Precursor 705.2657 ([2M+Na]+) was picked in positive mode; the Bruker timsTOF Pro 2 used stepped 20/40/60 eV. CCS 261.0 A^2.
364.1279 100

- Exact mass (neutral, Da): 341.1376
- Suggest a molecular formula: C18H19N3O4
